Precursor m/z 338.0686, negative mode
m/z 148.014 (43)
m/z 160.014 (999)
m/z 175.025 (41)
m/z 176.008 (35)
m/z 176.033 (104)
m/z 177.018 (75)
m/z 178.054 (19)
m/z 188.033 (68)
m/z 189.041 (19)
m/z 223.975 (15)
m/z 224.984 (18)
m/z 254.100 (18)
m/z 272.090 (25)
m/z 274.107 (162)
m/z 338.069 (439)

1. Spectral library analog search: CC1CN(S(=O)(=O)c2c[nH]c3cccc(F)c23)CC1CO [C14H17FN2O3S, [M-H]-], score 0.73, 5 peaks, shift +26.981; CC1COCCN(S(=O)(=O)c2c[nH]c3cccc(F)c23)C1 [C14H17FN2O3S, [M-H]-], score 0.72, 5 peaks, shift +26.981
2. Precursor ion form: [M-H]-
3. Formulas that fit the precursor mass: C13H16F3NO4S (+2.0 ppm), C9H15FN5O6P (+4.4 ppm), C10H12F3N5O5 (-9.4 ppm); 88 CHNOPSFCl formulas within 10 ppm
4. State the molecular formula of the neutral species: C13H16F3NO4S
5. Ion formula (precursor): C13H15F3NO4S-
6. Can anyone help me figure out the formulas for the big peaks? 160.014 C7H3F3O-
7. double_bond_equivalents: 5
8. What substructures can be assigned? phenol, sulfonamide, benzene ring, trifluoromethyl
9. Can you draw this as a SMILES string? O=S(=O)(NCC1CCCOC1)c1cc(O)cc(C(F)(F)F)c1
10. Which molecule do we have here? 3-hydroxy-N-[(oxan-3-yl)methyl]-5-(trifluoromethyl)benzene-1-sulfonamide
11. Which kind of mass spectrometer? Bruker timsTOF Pro 2
12. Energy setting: 40 eV
13. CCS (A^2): 170.9
